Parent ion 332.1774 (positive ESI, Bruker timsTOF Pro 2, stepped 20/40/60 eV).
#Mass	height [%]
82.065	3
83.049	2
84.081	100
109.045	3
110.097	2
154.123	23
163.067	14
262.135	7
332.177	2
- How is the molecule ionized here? [M+H]+
- Monoisotopic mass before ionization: 331.1696
- So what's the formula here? C18H22FN3O2
- Which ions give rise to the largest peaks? 262.135 C14H17FN3O+, 163.067 C9H8FN2+, 154.123 C9H16NO+, 84.081 C5H10N+, 82.065 C5H8N+
- Detected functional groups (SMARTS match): tertiary amine; benzene ring; aryl fluoride
- In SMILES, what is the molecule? Cc1ccc(-c2noc(CN(CC3CCOC3)C3CC3)n2)cc1F
- Chemical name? N-{[3-(3-fluoro-4-methylphenyl)-1,2,4-oxadiazol-5-yl]methyl}-N-[(oxolan-3-yl)methyl]cyclopropanamine
